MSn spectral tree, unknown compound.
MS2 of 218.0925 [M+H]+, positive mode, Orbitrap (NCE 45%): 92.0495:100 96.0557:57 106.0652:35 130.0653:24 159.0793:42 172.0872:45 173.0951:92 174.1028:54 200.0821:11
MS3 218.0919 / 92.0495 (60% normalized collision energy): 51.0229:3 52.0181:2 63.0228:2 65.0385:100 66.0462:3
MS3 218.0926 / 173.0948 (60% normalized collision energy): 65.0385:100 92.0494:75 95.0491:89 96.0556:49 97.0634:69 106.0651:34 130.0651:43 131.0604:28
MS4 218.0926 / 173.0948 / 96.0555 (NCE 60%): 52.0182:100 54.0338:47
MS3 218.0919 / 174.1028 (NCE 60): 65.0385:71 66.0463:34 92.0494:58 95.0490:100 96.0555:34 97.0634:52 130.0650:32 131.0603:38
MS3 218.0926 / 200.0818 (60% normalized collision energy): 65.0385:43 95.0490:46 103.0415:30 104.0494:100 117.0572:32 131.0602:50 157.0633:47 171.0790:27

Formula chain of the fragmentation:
C11H12N3O2+, minus C5H6N2O2 gives C6H6N+
C11H12N3O2+, minus CHO2 gives C10H11N3+, minus C6H5 gives C4H6N3+
C11H12N3O2+, minus CO2 gives C10H12N3+
C11H12N3O2+, minus H2O gives C11H10N3O+
Q: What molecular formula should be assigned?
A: C11H11N3O2
Q: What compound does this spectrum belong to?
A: 4-[(1-methyl-1H-pyrazol-3-yl)amino]benzoic acid
Q: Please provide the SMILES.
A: Cn1ccc(Nc2ccc(C(=O)O)cc2)n1
